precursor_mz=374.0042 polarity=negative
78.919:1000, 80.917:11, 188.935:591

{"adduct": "[M-H]-", "formula": "C14H15BrFNO5", "precursor_ion": "C14H14BrFNO5-", "diagnostic_ions": "78.919 = bromide", "rdbe": "7", "smiles": "CC(Oc1ccc(F)cc1Br)C(=O)N1CCOC(C(=O)O)C1", "instrument": "Bruker timsTOF Pro 2", "collision_energy": "60 eV", "ccs": "173.7"}
